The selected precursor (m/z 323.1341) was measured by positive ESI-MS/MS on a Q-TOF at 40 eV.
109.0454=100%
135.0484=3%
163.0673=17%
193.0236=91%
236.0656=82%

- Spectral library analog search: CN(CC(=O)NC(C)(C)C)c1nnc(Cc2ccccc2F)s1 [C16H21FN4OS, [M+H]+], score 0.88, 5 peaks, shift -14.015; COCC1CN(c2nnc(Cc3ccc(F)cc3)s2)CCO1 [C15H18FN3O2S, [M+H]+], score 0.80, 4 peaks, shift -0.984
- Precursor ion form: [M+H]+
- Deduce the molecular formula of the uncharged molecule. C15H19FN4OS
- Which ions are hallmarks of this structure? 109.0454 = fluorobenzyl
- Structure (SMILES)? CC(C)NC(=O)CN(C)c1nnc(Cc2ccc(F)cc2)s1
